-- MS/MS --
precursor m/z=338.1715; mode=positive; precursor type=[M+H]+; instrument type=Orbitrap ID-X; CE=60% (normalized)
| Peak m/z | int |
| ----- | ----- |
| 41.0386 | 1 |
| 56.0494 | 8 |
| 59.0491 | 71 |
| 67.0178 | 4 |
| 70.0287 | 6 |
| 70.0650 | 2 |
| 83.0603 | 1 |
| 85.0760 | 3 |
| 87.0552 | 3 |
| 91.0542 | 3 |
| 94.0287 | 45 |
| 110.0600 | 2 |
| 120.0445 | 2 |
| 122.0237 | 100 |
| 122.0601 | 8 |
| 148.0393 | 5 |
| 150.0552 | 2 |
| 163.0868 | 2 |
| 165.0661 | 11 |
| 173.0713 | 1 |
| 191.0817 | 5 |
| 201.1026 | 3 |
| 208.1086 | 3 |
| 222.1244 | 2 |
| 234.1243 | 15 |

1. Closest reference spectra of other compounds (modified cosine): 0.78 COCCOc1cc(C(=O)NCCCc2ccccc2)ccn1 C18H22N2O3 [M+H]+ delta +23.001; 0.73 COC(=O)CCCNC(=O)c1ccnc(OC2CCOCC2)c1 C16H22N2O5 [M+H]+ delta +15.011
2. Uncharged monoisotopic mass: 337.1638
3. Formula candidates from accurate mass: C16H23N3O5 (+1.3 ppm), C17H19N7O (-2.6 ppm), C11H24ClN7O3 (+3.9 ppm); 18 CHNOPSFCl formulas within 5 ppm
4. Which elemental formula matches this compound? C16H23N3O5
5. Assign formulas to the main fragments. 234.1243 C12H16N3O2+; 165.0661 C8H9N2O2+; 122.0237 C6H4NO2+; 94.0287 C5H4NO+; 59.0491 C3H7O+
6. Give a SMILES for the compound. CCOC(=O)N1CCN(C(=O)c2ccnc(OCCOC)c2)CC1
